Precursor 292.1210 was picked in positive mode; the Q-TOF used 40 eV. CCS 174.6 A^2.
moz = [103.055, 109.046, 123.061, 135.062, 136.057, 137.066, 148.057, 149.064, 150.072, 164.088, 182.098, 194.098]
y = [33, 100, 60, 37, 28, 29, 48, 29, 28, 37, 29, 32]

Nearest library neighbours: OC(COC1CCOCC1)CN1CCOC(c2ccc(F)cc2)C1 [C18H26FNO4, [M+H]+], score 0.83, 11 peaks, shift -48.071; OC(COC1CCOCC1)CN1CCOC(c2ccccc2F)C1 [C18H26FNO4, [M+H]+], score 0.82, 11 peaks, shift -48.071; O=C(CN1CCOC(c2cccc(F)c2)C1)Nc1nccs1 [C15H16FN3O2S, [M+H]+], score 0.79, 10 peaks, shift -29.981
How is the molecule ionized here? [M+H]+
Candidate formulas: C13H14FN5O2 (+2.0 ppm), C8H15ClFN9 (+4.9 ppm), C13H17N5OS (-5.7 ppm), C12H18FNO6 (+6.6 ppm), C8H20F2N3O4P (-7.6 ppm); 28 CHNOPSFCl formulas within 10 ppm
Q: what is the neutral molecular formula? C13H14FN5O2
Annotated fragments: 148.057 C9H7FN+, 123.061 C8H8F+, 109.046 C7H6F+
Structure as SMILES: O=C(Cn1cnnn1)N1CCOC(c2ccc(F)cc2)C1
